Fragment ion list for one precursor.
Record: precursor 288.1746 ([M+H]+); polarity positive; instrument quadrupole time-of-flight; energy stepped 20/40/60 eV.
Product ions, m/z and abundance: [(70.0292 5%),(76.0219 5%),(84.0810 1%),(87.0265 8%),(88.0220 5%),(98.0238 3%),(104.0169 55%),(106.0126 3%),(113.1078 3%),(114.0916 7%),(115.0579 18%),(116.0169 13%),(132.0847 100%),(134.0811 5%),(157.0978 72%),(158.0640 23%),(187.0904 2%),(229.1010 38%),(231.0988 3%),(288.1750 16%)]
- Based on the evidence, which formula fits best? C13H25N3O2S
- Inferred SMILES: CCCNC(=O)CCNC(=O)N1CCSCCC1C
- Any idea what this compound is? 3-[(5-methyl-1,4-thiazepane-4-carbonyl)amino]-N-propylpropanamide
